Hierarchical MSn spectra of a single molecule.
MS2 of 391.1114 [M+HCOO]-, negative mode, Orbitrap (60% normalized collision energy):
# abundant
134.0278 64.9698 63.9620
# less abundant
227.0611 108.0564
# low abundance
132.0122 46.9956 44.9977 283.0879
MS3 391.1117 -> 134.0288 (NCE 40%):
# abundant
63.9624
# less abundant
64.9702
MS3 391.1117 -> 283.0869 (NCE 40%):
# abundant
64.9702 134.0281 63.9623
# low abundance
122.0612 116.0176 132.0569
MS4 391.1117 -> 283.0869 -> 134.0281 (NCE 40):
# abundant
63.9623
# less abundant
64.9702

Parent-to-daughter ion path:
C14H23N4O5S2- -(C10H15N3O3S)-> C4H8NO2S-
C14H23N4O5S2- -(C3H8O2S)-> C11H15N4O3S- -(C7H7N3O)-> C4H8NO2S-
- Give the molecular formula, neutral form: C13H22N4O3S2
- Deduced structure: c1(NCC(C)(O)CSC)ccc(S(=O)(=O)NCC2CC2)nn1
